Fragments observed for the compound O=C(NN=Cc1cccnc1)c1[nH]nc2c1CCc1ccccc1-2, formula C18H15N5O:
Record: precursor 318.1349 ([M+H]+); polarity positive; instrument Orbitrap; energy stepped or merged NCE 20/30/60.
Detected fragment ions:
m/z	norm. int.	assignment
215.0815	1.00
318.1350	0.40	C18H16N5O+
122.0710	0.37	C6H8N3+
142.0648	0.18
105.0443	0.16	C6H5N2+
197.0708	0.14	C12H9N2O+
115.0539	0.09
169.0758	0.04	C11H9N2+
141.0695	0.03
168.0680	0.02	C11H8N2+
